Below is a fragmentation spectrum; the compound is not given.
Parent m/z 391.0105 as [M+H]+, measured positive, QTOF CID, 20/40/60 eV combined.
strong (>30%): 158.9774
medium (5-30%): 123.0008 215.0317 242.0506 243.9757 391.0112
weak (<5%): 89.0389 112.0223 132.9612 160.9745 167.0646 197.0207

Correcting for [M+H]+, the parent compound comes out at 391.0105 - 1.0073 = 390.0032 Da.
Formula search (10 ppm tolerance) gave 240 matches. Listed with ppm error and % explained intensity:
C13H10Cl2F2N6S -0.1 ppm, 100%
C11H13Cl2FN2O8 -0.2 ppm, 100%
C15H16Cl2N2O2S2 +0.5 ppm, 100%
C11H11N4O8PS -0.8 ppm, 100%
C12H11ClN4O7S -1.2 ppm, 100%
Fragment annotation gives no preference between C15H16Cl2N2O2S2 and C13H10Cl2F2N6S; C15H16Cl2N2O2S2 is the formula (+0.5 ppm, RDBE 8).
Annotated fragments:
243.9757 C10H8Cl2NS+, loss of C5H9NO2S
123.0008 C5H3N2S+, loss of C10H14Cl2O2S
The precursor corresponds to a C15H16Cl2N2O2S2 species with structure C1CCCN(S(=O)(=O)Cc2ccc(Cl)c(Cl)c2)C1c1nccs1.
